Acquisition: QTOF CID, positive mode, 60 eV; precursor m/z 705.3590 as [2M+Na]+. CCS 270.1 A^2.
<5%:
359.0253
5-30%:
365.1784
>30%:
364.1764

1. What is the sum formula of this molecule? C18H23N5O2
